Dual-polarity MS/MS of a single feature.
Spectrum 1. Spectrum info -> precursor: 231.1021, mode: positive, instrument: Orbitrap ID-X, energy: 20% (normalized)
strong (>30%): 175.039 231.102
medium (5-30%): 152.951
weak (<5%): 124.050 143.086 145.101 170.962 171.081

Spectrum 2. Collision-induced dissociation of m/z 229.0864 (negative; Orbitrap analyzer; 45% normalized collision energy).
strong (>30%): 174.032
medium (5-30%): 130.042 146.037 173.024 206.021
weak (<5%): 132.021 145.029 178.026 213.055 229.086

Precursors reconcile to 230.0948 from 231.1021 as [M+H]+, 230.0937 from 229.0864 as [M-H]-.
Formula	C14H14O3
Fragments	from the [M-H]- precursor, 174.032 C10H6O3-; 173.024 C10H5O3-; 146.037 C9H6O2-; 145.029 C9H5O2-; 130.042 C9H6O-
Smiles	CC(C)=CCc1cc2ccc(=O)oc2cc1O
Name	Demethylsuberosin
